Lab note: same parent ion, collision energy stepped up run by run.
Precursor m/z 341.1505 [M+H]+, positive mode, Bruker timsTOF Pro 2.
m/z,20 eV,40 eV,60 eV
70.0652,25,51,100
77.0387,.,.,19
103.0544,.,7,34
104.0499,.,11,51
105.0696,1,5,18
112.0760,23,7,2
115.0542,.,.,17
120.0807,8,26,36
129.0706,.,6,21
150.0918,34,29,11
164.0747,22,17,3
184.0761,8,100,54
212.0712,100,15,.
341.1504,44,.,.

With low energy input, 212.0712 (C13H10NO2+) is the prominent product ion; with high energy input, 70.0652 (C4H8N+) is.
Can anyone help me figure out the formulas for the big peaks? 212.0712 C13H10NO2+, 184.0761 C12H10NO+, 150.0918 C9H12NO+, 112.0760 C6H10NO+, 77.0387 C6H5+, 70.0652 C4H8N+
Empirical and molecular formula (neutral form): C19H20N2O4
What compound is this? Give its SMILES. C1C(OC(=O)c2nc(-c3ccccc3)oc2C2CC2)CCN1C(C)=O
